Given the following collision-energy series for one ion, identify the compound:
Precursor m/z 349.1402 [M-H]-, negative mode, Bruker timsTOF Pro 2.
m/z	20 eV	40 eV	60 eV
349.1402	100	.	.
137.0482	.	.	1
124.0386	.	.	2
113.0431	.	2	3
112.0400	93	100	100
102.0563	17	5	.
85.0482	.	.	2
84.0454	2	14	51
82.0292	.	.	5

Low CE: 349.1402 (C17H21N2O6-) most intense. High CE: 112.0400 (C5H6NO2-) most intense.
Which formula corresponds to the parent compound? C17H22N2O6. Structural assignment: COc1cc(OC)cc(N2CC(C(=O)N(C)CCC(=O)O)CC2=O)c1.
